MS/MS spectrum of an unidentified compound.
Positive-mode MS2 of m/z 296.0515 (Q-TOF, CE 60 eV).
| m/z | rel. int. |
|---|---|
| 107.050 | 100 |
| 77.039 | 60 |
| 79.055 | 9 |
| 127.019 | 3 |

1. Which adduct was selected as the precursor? [M+H]+
2. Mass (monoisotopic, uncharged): 295.0434
3. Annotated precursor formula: C14H15ClNO2S+
4. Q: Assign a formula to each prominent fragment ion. 79.055 C6H7+, 77.039 C6H5+
5. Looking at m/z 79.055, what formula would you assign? C6H7+
6. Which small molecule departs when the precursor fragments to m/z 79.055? C8H8ClNO2S
7. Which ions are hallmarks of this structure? 77.039 = phenyl
8. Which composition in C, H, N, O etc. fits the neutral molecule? C14H14ClNO2S
9. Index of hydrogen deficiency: 8
10. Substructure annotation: sulfone, aniline nitrogen, benzene ring, aryl chloride
11. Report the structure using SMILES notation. CS(=O)(=O)c1ccc(CNc2ccccc2Cl)cc1
